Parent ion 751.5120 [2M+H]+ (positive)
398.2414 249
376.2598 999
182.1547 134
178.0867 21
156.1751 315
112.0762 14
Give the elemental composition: C21H33N3O3. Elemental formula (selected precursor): C42H67N6O6+. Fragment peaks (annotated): 376.2598 C21H34N3O3+; 182.1547 C11H20NO+; 156.1751 C10H22N+. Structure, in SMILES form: COCC(=O)Nc1cccc(CNC(=O)N2CCC(C)(C)CC(C)(C)C2)c1. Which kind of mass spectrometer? Bruker timsTOF Pro 2. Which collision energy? 20/40/60 eV combined. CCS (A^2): 282.7.
